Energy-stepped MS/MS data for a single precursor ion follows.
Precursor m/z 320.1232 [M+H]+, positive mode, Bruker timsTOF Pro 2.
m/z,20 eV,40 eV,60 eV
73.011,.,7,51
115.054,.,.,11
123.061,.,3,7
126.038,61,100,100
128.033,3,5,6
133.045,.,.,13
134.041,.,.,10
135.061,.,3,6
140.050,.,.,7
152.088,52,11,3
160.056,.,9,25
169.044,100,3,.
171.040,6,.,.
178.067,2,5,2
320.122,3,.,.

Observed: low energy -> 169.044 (C7H9N2OS+) base peak; high energy -> 126.038 (C6H8NS+) base peak.
1. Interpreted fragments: 169.044 C7H9N2OS+, 160.056 C10H7FN+, 152.088 C9H11FN+, 134.041 C8H5FN+, 133.045 C9H6F+, 126.038 C6H8NS+, 115.054 C9H7+
2. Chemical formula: C16H18FN3OS
3. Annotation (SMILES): Cc1cnc(C(C)NC(=O)N2CCc3ccc(F)cc3C2)s1
4. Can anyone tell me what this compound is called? 7-fluoro-N-[1-(5-methyl-1,3-thiazol-2-yl)ethyl]-1,2,3,4-tetrahydroisoquinoline-2-carboxamide
